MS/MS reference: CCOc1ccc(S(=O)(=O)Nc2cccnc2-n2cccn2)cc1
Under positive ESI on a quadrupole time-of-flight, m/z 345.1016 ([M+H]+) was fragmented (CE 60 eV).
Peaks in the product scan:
Minor [<5%] at m/z 92.0375, 143.0481.
Moderate [5-30%] at m/z 81.0348, 91.0552, 92.0266, 93.0457, 105.0455, 106.0533, 109.0293, 121.0641, 144.0564.
Major [>30%] at m/z 77.0398, 120.0566, 132.0565, 133.0643, 159.0674.
CCS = 175.6
